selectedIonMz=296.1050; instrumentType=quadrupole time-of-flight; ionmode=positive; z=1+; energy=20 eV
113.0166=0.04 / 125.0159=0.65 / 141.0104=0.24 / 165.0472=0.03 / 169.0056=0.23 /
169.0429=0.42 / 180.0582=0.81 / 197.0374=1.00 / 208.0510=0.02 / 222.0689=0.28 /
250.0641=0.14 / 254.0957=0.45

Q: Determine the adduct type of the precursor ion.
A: [M+H]+
Q: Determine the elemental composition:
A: C15H18ClNO3
Q: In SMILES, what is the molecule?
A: O=C(C)N(C1CC1)C(C(=O)OCC)c1ccc(Cl)cc1
